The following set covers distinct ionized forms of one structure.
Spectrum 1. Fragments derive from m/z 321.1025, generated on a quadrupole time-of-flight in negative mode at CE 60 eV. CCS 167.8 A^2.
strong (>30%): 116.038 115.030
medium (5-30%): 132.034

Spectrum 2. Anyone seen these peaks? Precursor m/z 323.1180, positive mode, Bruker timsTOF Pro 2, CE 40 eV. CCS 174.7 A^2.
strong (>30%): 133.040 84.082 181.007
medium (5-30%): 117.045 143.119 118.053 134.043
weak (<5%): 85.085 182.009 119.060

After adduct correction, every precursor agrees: 322.1098 from 321.1025 as [M-H]-; 322.1107 from 323.1180 as [M+H]+.
{"formula": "C14H18N4O3S", "fragments": "from the [M+H]+ precursor, 181.007 C7H5N2O2S+; 143.119 C7H15N2O+; 118.053 C7H6N2+; 117.045 C7H5N2+; 84.082 C5H10N+", "smiles": "CNC(=O)C1CCCCN1S(=O)(=O)c1c[nH]c2ncccc12", "name": "N-methyl-1-{1H-pyrrolo[2,3-b]pyridine-3-sulfonyl}piperidine-2-carboxamide"}
